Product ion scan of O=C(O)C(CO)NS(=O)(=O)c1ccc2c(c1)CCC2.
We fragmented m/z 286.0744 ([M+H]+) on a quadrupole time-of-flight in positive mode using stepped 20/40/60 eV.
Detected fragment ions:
large (over 30%): 115.0546 [C9H7+] 117.0705 [C9H9+] 181.0324 [C9H9O2S+] 91.0544 [C7H7+]. medium (5 to 30%): 240.0699 [C11H14NO3S+] 88.0395 [C3H6NO2+] 116.0630 [C9H8+].
Ion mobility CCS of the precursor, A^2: 163.0
